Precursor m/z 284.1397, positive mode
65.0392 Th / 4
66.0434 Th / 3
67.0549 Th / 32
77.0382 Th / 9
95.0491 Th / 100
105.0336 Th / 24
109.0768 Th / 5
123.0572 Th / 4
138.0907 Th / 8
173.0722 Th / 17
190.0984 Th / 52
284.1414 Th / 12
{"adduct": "[M+H-H2O]+", "candidate_formulas": "C16H19N3O3 (+1.2 ppm), C8H23N5O5S (+3.3 ppm), C9H24N3O6P (+9.0 ppm); 30 CHNOPSFCl formulas within 10 ppm", "formula": "C16H19N3O3", "fragments": "190.0984 C10H12N3O+; 173.0722 C10H9N2O+; 95.0491 C6H7O+; 77.0382 C6H5+; 67.0549 C5H7+", "diagnostic_ions": "77.0382 = phenyl", "smiles": "CC(NC(=O)C1(O)CCCC1)c1noc(-c2ccccc2)n1", "instrument": "Bruker timsTOF Pro 2", "collision_energy": "stepped 20/40/60 eV", "ccs": "166.1"}
